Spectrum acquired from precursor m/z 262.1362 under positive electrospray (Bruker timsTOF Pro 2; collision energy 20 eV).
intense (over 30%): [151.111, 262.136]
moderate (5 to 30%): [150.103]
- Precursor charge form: [M+H]+
- Exact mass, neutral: 261.1277
- What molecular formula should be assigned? C14H16FN3O
- Which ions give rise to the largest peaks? 150.103 C8H12N3+
- Compound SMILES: CC(Oc1ccccc1F)c1nnc2n1CCCC2
